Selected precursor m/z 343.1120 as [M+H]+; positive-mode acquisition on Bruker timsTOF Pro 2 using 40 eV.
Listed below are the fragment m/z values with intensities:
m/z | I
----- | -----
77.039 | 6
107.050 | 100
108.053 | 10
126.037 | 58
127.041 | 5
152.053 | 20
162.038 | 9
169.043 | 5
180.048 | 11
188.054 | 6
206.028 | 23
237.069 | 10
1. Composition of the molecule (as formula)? C18H18N2O3S
2. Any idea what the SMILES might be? CC1Sc2ccc(C(=O)N(C)Cc3ccc(O)cc3)cc2NC1=O
